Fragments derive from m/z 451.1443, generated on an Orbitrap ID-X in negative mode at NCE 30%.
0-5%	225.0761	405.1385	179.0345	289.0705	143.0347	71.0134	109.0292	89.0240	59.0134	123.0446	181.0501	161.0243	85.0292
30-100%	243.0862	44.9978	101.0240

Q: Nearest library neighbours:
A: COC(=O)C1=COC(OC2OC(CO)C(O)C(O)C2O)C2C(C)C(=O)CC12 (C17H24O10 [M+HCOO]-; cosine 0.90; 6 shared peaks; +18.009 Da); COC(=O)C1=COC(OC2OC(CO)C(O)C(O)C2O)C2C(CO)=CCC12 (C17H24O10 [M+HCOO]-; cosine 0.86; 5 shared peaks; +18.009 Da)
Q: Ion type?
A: [M+HCOO]-
Q: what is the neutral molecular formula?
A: C17H26O11
Q: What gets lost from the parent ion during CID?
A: CH2O2 (formic acid from the adduct) to 405.1385
Q: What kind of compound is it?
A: Prenol lipids / Terpene glycosides
Q: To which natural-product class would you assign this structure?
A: Terpenoids > Monoterpenoids
Q: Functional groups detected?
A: ester; alcohol; methoxy; glycoside
Q: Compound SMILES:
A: COC(=O)C1=COC(OC2OC(CO)C(O)C(O)C2O)C2C1C(O)CC2(C)O
Q: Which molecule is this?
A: Shanzhiside methyl ester
Q: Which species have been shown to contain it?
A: Barleria lupulina, Lamium amplexicaule, among others
